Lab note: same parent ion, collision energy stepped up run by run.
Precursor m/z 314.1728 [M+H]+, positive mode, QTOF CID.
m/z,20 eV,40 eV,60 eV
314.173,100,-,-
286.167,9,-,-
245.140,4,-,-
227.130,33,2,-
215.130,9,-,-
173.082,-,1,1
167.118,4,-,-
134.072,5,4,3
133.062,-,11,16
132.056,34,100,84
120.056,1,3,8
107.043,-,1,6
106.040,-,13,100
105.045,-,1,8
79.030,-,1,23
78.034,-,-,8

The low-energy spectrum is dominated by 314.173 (C15H20N7O+), the high-energy spectrum by 106.040 (C5H4N3+).
Q: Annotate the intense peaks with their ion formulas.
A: 227.130 C13H15N4+, 132.056 C7H6N3+, 106.040 C5H4N3+, 79.030 C4H3N2+
Q: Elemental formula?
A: C15H19N7O
Q: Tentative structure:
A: OC1(Cn2ccnn2)CCCN(Cc2cn3cccnc3n2)C1
